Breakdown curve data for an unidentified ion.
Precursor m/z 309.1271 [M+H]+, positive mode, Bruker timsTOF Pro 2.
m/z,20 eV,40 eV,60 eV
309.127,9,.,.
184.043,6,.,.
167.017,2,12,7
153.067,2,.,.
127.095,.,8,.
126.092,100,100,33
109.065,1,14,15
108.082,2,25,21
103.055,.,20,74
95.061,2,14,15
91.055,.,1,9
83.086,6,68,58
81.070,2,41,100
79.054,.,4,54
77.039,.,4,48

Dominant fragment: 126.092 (C7H12NO+) at low energy, 81.070 (C6H9+) at high energy.
Fragment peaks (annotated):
167.017 C8H7O2S+; 126.092 C7H12NO+; 109.065 C7H9O+; 108.082 C7H10N+; 103.055 C8H7+; 95.061 C5H7N2+; 83.086 C6H11+; 81.070 C6H9+
Formula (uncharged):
C15H20N2O3S
What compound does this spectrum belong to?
4-[(1,1-dioxo-2,3-dihydro-1lambda6-benzothiophen-3-yl)amino]cyclohexane-1-carboxamide
Structure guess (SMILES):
NC(=O)C1CCC(NC2CS(=O)(=O)c3ccccc32)CC1
